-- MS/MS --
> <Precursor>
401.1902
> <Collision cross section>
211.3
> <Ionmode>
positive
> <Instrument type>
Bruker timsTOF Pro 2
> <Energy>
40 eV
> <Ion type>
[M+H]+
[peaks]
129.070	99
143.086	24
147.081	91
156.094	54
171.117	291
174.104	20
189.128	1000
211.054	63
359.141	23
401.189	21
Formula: C22H28N2O3S
Smiles: CC(C)c1ccc(C(=O)Nc2ccc(N3CCCS3(=O)=O)cc2)c(C(C)C)c1
